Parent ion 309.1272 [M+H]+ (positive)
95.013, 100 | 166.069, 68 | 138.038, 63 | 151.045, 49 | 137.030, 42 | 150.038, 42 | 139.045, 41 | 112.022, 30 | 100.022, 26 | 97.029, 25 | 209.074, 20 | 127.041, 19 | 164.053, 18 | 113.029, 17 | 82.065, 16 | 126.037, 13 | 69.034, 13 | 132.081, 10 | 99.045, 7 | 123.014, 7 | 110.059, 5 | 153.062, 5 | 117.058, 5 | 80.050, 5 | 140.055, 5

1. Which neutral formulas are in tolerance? C15H20N2O3S (+1.5 ppm), C16H13FN6 (+4.4 ppm), C9H21N6O2PS (+4.8 ppm), C17H21ClO3 (+6.5 ppm); 42 CHNOPSFCl formulas within 10 ppm
2. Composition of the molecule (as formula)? C15H20N2O3S
3. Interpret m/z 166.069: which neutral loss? C6H9NO3
4. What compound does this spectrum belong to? methyl 1-[4-(4-methyl-1,3-thiazol-2-yl)piperidine-1-carbonyl]cyclopropane-1-carboxylate
5. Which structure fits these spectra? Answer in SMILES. COC(=O)C1(C(=O)N2CCC(c3nc(C)cs3)CC2)CC1
6. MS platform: Bruker timsTOF Pro 2
7. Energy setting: 60 eV
8. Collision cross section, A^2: 164.3
